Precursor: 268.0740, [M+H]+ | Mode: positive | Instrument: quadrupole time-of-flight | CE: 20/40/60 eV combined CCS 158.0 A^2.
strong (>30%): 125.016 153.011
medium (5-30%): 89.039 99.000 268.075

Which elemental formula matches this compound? C13H14ClNO3. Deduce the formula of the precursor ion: C13H15ClNO3+. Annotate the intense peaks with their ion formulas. 153.011 C8H6ClO+, 125.016 C7H6Cl+, 89.039 C7H5+. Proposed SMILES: c1(Cl)ccc(C(=O)N2CCC(C(=O)O)C2)c(C)c1.
